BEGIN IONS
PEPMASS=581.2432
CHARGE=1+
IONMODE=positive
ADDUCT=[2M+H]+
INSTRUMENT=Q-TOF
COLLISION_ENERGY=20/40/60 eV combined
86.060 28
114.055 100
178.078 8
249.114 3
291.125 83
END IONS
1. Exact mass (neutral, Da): 290.1179
2. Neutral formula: C14H15FN4O2
3. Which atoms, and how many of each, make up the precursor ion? C28H31F2N8O4+
4. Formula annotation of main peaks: 291.125 C14H16FN4O2+, 114.055 C5H8NO2+, 86.060 C4H8NO+
5. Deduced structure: CC(=O)N(C)CC(=O)Nc1ccc(-n2cccn2)c(F)c1
